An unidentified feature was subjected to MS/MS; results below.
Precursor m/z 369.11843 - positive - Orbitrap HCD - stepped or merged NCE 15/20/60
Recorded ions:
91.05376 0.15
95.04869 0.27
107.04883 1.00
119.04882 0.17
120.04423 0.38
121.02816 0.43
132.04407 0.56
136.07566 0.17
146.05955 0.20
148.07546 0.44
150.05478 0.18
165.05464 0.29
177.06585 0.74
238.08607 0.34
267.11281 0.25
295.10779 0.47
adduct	[M+H]+
formula	C18H16N4O5
smiles	O=C(Cn1nnc2ccccc2c1=O)NC(Cc1ccc(O)cc1)C(=O)O
